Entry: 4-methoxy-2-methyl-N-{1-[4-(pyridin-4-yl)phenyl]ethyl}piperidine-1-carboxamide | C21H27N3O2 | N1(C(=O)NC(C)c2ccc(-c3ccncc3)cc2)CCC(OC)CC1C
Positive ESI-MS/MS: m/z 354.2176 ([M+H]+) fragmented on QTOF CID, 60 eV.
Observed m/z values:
m/z:154.0656; y:6; ann:C11H8N+ | m/z:155.0735; y:100; ann:C11H9N+ | m/z:181.0766; y:27; ann:C12H9N2+ | m/z:182.0946; y:83 | m/z:183.1023; y:21 | m/z:210.0793; y:5; ann:C13H10N2O+ | m/z:225.1030; y:32; ann:C14H13N2O+
